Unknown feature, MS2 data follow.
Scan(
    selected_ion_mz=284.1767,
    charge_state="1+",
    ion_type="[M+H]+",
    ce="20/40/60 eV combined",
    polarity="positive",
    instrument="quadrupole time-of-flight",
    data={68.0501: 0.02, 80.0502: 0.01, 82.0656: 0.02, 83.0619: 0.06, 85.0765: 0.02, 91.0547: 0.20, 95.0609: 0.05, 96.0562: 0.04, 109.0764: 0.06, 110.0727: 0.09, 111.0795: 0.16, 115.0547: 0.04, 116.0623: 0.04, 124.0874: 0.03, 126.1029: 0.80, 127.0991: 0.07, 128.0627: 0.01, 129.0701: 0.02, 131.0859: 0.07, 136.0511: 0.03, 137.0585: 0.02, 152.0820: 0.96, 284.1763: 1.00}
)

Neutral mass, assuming [M+H]+: 284.1767 - 1.0073 = 283.1694 Da.
At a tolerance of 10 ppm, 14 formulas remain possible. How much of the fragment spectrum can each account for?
C14H22FN3O2 -0.6 ppm, 95%
C17H21N3O +3.4 ppm, 97%
C14H25N3OS -8.5 ppm, 95%
C10H18FN9 +8.8 ppm, 56%
We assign C17H21N3O, which fits the MS/MS peaks best (+3.4 ppm; RDBE = 9).
Assigned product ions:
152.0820 C7H10N3O+, loss of C10H12
131.0859 C10H11+, loss of C7H11N3O
126.1029 C6H12N3+, loss of C11H10O
110.0727 C5H8N3+, loss of C12H14O
109.0764 C6H9N2+, loss of C11H13NO
95.0609 C5H7N2+, loss of C12H15NO
91.0547 C7H7+, loss of C10H15N3O; benzyl/tropylium
Fragments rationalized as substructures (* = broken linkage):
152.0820 *C(=O)Nc1c(C)c(C)nn1C
131.0859 *CC1CC1c1ccccc1
126.1029 *Nc1c(C)c(C)nn1C
109.0764 *c1c(C)c(C)nn1C
Output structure Cc1nn(C)c(NC(=O)CC2CC2c2ccccc2)c1C, formula C17H21N3O.
A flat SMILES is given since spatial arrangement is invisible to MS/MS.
